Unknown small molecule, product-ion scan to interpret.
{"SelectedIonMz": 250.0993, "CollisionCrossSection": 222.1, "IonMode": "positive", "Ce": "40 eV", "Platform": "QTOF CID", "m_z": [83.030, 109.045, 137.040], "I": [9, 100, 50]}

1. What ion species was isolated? [M+H]+
2. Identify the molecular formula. C12H12FN3O2
3. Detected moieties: amide; benzene ring; aryl fluoride
4. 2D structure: Cc1nc(CNC(=O)c2cc(F)ccc2C)no1
